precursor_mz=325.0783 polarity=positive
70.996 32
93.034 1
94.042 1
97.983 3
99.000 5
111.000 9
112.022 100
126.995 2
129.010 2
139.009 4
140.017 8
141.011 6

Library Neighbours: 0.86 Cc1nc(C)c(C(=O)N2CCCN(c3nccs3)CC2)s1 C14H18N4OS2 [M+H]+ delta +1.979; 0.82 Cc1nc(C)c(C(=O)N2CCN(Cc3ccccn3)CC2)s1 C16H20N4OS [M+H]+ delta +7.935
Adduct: [M+H]+
Candidate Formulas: C18H10F2N2O2 (0.0 ppm), C11H15F6O2P (-1.1 ppm), C15H17ClN2O2S (+3.4 ppm); 93 CHNOPSFCl formulas within 10 ppm
Formula: C15H17ClN2O2S
Fragments: 141.011 C7H6ClO+, 140.017 C6H6NOS+, 112.022 C5H6NS+, 111.000 C6H4Cl+, 99.000 C5H4Cl+
Groups: amide, benzene ring, thiazole, aryl chloride
Smiles: Cc1nc(CC(=O)NCC(C)Oc2ccc(Cl)cc2)cs1
Instrument: Bruker timsTOF Pro 2
Collision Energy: 60 eV
Ccs: 169.7
